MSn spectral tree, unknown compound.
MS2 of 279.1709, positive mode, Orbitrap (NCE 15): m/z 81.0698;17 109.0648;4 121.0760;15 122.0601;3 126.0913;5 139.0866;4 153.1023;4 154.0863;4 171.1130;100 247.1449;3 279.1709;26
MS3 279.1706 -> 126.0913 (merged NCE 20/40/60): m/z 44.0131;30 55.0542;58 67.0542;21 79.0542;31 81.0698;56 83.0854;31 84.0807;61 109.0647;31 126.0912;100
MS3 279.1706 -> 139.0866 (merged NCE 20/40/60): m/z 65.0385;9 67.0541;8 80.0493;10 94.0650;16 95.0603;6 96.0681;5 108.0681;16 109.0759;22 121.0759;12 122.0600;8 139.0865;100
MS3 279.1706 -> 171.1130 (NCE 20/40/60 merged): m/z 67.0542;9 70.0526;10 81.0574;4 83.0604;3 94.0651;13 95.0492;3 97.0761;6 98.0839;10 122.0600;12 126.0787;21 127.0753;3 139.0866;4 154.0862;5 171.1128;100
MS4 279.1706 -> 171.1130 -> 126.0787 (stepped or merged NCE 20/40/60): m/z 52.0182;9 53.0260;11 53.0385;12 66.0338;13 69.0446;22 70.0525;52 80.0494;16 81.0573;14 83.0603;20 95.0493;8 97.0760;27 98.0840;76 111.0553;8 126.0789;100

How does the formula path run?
C15H23N2O3+ -(C8H12O2)-> C7H11N2O+
C15H23N2O3+ -(C7H8O)-> C8H15N2O2+ -(C2H5O)-> C6H10N2O+
ADDUCT: [M+H]+
FORMULA: C15H22N2O3
SMILES: COCC1(c2noc(C3CC3C3CC3)n2)CCOCC1
